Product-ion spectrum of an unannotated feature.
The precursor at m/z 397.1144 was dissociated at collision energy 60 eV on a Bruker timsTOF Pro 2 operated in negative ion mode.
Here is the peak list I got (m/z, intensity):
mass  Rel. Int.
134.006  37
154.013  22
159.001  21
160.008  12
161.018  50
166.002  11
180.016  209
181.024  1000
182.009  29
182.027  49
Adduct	[M-H]-
Formula	C20H19FN4O2S
Smiles	O=C(Nc1nc2c(C)c(F)ccc2s1)C1CCN(C(=O)c2ccccn2)CC1
